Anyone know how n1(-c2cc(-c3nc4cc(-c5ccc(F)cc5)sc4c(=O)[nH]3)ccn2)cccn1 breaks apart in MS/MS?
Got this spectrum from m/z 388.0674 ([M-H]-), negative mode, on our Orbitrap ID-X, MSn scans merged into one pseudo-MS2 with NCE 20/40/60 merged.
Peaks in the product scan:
strong (>30%): 388.0675 [C20H11FN5OS-] 141.0458
medium (5-30%): 310.0454 142.0409 [C8H4N3-] 41.9981 [CNO-] 57.9752
weak (<5%): 360.0609 347.0405
